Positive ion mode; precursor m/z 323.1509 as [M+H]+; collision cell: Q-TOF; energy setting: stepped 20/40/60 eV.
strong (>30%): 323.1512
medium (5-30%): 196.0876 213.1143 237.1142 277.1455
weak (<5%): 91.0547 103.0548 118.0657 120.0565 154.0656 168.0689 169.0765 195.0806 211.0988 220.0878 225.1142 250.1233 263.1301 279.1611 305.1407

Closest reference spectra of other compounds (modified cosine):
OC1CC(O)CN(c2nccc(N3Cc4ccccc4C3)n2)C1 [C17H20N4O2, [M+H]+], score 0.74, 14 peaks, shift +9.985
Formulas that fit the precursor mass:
C10H20ClFN8O (+1.1 ppm), C18H18N4O2 (+2.0 ppm), C10H22N6O4S (+4.0 ppm), C17H22O6 (+6.2 ppm), C11H15FN10O (+6.8 ppm); 39 CHNOPSFCl formulas within 10 ppm
Which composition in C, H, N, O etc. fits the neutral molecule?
C18H18N4O2
Identify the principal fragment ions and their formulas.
277.1455 C17H17N4+, 237.1142 C14H13N4+, 213.1143 C12H13N4+, 196.0876 C12H10N3+, 118.0657 C8H8N+
What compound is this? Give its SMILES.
O=C(O)C1C2CN(c3nccc(N4Cc5ccccc5C4)n3)CC21
Which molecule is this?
(1R,5S,6R)-3-[4-(2,3-dihydro-1H-isoindol-2-yl)pyrimidin-2-yl]-3-azabicyclo[3.1.0]hexane-6-carboxylic acid
